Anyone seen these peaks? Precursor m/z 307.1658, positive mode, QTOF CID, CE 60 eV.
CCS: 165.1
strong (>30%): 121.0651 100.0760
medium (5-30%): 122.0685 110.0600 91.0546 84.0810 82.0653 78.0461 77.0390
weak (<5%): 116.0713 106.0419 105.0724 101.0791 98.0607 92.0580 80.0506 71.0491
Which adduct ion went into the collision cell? [M+H]+
Based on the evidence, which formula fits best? C16H22N2O4
Candidate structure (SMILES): COc1ccc(CCC(=O)N2CCCC(O)(C(N)=O)C2)cc1
